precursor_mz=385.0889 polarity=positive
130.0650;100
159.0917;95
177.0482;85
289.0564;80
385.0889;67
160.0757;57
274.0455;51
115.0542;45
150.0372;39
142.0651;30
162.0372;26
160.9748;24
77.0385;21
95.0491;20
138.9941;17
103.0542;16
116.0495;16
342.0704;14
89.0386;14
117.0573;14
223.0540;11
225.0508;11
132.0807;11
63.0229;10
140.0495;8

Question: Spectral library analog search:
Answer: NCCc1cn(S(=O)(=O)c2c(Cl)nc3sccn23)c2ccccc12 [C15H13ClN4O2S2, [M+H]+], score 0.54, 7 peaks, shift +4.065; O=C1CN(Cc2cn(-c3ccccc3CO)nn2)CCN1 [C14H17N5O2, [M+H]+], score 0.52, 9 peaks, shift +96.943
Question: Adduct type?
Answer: [M+H]+
Question: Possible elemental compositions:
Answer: C19H17ClN4OS (+1.2 ppm), C12H23ClF2O7S (-1.3 ppm), C14H25O6PS2 (-3.6 ppm); 96 CHNOPSFCl formulas within 5 ppm
Question: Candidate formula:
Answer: C19H17ClN4OS
Question: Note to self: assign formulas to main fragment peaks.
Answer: 274.0455 C15H13ClNS+, 177.0482 C9H9N2S+, 160.0757 C10H10NO+, 142.0651 C10H8N+, 130.0650 C9H8N+
Question: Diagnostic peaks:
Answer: 77.0385 = phenyl
Question: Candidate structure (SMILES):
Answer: Cc1sc2c(c1C)C(c1ccc(Cl)cc1)=NC(CC=O)c1nnc(C)n1-2
Question: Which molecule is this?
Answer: (+)-JQ-1-aldehyde
Question: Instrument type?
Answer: Orbitrap ID-X, MSn scans merged into one pseudo-MS2
Question: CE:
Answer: merged NCE 20/40/45/60
